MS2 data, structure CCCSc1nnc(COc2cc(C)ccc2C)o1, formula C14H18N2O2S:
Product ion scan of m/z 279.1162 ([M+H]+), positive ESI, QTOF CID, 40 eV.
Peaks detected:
79.054=20
82.016=18
105.070=84
116.004=57
117.057=17
123.081=22
135.081=100
160.076=33
